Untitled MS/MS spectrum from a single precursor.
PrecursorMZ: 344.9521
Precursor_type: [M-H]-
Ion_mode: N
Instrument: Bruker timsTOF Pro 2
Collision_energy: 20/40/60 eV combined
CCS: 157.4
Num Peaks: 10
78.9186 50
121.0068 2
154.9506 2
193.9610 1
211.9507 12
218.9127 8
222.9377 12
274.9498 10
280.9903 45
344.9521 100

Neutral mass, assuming [M-H]-: 344.9521 + 1.0073 = 345.9594 Da.
Elemental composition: C9H10BrF3N2O2S, -1.4 ppm, RDBE 4.
Identify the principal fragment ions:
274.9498 C8H8BrN2O2S-, loss of CHF3
222.9377 C7H3BrF3-, loss of C2H6N2O2S
218.9127 C6H4BrO2S-, loss of C3H5F3N2
78.9186 Br-, loss of C9H9F3N2O2S; bromide
Structural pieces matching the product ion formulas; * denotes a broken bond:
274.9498 *c1cc(Br)ccc1S(=O)(=O)NCCN
222.9377 *c1ccc(Br)cc1C(F)(F)F
218.9127 *c1cc(Br)ccc1S(*)(=O)=O
Output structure NCCNS(=O)(=O)c1ccc(Br)cc1C(F)(F)F, formula C9H10BrF3N2O2S.
